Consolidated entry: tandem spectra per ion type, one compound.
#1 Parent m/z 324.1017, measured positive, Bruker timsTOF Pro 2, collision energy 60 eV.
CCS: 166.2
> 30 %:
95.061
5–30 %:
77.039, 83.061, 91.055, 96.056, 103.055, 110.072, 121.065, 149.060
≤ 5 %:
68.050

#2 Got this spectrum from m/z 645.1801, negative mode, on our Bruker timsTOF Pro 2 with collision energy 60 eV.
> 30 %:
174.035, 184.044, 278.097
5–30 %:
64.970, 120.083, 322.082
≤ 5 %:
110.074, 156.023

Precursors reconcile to 323.0944 from 324.1017 as [M+H]+; 323.0937 from 645.1801 as [2M-H]-.
1. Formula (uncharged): C14H17N3O4S
2. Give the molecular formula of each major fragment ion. from the [2M-H]- precursor, 278.097 C13H16N3O2S-, 184.044 C8H10NO2S-, 156.023 C5H6N3OS-, 64.970 HO2S-
3. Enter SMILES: Cc1cc(C(=O)O)cc(S(=O)(=O)NCc2cnn(C)c2)c1C
4. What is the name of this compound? 3,4-dimethyl-5-{[(1-methyl-1H-pyrazol-4-yl)methyl]sulfamoyl}benzoic acid
